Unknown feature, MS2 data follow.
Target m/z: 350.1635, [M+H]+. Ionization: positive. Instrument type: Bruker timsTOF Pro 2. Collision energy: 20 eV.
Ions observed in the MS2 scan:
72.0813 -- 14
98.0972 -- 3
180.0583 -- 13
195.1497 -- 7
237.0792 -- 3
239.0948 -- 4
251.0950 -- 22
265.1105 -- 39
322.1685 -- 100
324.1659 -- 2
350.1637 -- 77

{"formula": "C18H24ClN3O2", "smiles": "C1(=O)CN(C2CCCN(c3ccccc3Cl)C2=O)CCCN1CC", "name": "4-[1-(2-chlorophenyl)-2-oxopiperidin-3-yl]-1-ethyl-1,4-diazepan-2-one"}
